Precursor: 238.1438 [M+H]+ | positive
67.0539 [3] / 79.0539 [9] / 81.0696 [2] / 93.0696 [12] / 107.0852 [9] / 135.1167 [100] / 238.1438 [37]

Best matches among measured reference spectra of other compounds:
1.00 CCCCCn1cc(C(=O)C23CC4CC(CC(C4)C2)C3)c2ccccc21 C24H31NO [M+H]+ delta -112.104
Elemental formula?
C13H19NO3
Assign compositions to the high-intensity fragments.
135.1167 C10H15+, 107.0852 C8H11+, 93.0696 C7H9+, 79.0539 C6H7+
Give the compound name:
1-adamantecarboxylic acid glycine
Elucidated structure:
O=C(O)CNC(=O)C12CC3CC(CC(C3)C1)C2
Instrument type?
Orbitrap ID-X
Collision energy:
merged NCE 15/20/30/60
